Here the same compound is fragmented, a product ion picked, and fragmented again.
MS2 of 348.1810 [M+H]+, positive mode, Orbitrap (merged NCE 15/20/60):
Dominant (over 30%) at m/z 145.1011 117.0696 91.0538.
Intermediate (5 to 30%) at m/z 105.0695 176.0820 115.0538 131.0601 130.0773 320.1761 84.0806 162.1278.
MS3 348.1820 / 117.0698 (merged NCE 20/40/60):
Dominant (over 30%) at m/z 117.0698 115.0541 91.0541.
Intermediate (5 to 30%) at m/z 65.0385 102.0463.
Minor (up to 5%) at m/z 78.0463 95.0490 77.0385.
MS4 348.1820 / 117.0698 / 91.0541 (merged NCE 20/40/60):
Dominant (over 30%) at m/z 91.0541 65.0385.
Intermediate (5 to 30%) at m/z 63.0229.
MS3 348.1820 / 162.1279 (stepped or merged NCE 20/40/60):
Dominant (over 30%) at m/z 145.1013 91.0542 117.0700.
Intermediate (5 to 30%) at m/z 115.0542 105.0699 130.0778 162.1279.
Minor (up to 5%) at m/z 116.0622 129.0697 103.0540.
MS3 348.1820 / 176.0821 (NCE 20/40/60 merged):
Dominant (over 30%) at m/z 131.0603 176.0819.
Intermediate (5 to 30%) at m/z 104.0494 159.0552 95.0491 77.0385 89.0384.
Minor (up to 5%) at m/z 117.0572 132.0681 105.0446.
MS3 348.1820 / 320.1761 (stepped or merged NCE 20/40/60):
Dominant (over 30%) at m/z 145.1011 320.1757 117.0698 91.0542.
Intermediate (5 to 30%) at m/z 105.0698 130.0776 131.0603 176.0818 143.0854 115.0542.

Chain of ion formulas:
C20H22N5O+, minus C11H13N5O gives C9H9+, minus C2H2 gives C7H7+
C20H22N5O+, minus C9H6N4O gives C11H16N+
C20H22N5O+, minus N2 gives C20H22N3O+
Question: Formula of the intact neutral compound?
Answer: C20H21N5O
Question: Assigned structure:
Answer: CC1(c2ccccc2)CC(NC(=O)Cc2ccc(-n3cnnn3)cc2)C1
